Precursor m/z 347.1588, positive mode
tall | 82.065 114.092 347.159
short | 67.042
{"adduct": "[M+H]+", "formula": "C16H21F3N2O3", "smiles": "COC1CC(C(=O)NCCOc2ccccc2C(F)(F)F)N(C)C1", "instrument": "Bruker timsTOF Pro 2", "collision_energy": "stepped 20/40/60 eV", "ccs": "175.7"}
